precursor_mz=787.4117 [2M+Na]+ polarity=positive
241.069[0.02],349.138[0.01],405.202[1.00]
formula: C20H26N6O2
instrument: Bruker timsTOF Pro 2
collision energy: 40 eV
ccs: 269.6
